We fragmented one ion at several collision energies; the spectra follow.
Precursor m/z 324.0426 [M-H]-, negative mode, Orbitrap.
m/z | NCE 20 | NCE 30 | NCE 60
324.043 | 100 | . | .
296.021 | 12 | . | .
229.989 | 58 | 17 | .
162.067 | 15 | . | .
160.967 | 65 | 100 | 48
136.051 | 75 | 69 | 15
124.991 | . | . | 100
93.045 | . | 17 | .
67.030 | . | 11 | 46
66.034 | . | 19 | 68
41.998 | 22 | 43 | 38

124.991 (C5H2ClN2-) becomes the base peak at high energy, while 324.043 (C13H12Cl2N5O-) holds that role at low energy.
Formula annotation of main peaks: 229.989 C8H6Cl2N3O-; 162.067 C8H8N3O-; 160.967 C5H3Cl2N2-; 136.051 C6H6N3O-; 124.991 C5H2ClN2-; 93.045 C5H5N2-; 67.030 C3H3N2-; 66.034 C4H4N-. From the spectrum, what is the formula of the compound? C13H13Cl2N5O. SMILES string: O=C(c1ccn[nH]1)N1CCN(c2ncc(Cl)cc2Cl)CC1.
